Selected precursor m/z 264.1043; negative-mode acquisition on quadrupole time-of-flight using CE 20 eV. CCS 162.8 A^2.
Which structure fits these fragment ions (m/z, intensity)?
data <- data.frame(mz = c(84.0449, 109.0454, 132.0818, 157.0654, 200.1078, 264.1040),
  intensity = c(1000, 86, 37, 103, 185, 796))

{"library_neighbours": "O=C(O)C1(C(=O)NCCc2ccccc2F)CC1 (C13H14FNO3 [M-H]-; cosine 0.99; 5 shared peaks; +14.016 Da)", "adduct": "[M-H]-", "formula": "C14H16FNO3", "fragments": "200.1078 C13H14NO-; 132.0818 C9H10N-; 109.0454 C7H6F-; 84.0449 C4H6NO-", "groups": "carboxylic acid, amide, benzene ring, aryl fluoride", "smiles": "CC(Cc1ccccc1F)NC(=O)C1(C(=O)O)CC1", "name": "1-{[1-(2-fluorophenyl)propan-2-yl]carbamoyl}cyclopropane-1-carboxylic acid"}
